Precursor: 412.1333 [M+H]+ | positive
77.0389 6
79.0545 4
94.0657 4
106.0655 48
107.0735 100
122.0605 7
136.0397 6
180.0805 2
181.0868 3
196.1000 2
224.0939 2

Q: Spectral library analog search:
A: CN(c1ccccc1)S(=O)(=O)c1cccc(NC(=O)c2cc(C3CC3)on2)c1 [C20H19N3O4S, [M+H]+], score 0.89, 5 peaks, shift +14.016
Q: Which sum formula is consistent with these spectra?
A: C21H21N3O4S
Q: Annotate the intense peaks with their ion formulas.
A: 136.0397 C7H6NO2+; 107.0735 C7H9N+; 106.0655 C7H8N+; 94.0657 C6H8N+; 77.0389 C6H5+
Q: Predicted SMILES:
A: Cc1cccc(NS(=O)(=O)c2cc(NC(=O)c3cc(C4CC4)on3)ccc2C)c1
Q: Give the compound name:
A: 5-cyclopropyl-N-{4-methyl-3-[(3-methylphenyl)sulfamoyl]phenyl}-1,2-oxazole-3-carboxamide
Q: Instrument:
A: Bruker timsTOF Pro 2
Q: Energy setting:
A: 60 eV
Q: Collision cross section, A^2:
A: 206.7
